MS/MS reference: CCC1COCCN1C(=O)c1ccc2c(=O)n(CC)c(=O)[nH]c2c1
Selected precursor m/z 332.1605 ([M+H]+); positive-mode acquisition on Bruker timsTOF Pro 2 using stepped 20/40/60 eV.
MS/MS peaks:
peak 105.0455 11
peak 118.0293 13
peak 133.0402 11 <C7H5N2O+>
peak 161.0353 12 <C8H5N2O2+>
peak 161.0718 10 <C9H9N2O+>
peak 189.0668 22 <C10H9N2O2+>
peak 217.0618 100 <C11H9N2O3+>
peak 332.1617 36 <C17H22N3O4+>
